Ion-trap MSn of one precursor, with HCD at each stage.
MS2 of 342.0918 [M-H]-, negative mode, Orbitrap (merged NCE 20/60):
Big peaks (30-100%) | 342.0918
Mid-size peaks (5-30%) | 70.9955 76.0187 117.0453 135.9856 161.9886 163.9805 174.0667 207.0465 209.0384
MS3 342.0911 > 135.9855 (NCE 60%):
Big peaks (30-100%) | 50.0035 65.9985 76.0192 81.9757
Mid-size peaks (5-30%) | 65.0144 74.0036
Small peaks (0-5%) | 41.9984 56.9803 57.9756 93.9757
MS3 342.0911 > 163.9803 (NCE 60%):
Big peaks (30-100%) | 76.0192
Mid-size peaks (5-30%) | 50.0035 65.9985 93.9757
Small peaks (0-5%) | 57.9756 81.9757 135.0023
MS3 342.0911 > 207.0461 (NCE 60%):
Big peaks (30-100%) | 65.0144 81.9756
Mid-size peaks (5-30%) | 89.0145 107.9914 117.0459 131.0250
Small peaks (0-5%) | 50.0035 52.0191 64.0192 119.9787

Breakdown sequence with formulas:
C17H16N3O3S- -(C10H14N2O)-> C7H2NO2S-
Question: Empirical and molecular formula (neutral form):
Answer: C17H17N3O3S
Question: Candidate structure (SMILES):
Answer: Cc1c(C(=O)N(C)C)sc2[nH]c(=O)n(Cc3ccccc3)c(=O)c12
